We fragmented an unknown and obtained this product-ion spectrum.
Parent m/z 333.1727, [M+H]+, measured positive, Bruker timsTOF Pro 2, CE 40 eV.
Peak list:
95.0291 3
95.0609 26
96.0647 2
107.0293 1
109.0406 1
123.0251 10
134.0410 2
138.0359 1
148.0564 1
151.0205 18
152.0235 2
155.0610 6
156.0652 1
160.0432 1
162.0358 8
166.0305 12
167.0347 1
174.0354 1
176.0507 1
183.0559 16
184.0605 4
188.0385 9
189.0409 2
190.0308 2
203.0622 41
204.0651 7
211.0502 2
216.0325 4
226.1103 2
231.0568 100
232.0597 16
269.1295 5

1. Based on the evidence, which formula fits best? C17H21FN4O2
2. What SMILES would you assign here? C(c1cnn(C)c1)N(CC(C)C)C(=O)c1cc(C(N)=O)ccc1F
